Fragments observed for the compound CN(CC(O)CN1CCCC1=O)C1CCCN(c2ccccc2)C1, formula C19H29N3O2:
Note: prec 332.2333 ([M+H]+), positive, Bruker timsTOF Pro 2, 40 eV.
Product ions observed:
104.050 = 0.039 "C7H6N+"
132.081 = 0.125 "C9H10N+"
158.097 = 0.108 "C11H12N+"
160.113 = 1.000 "C11H14N+"
CCS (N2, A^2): 178.2
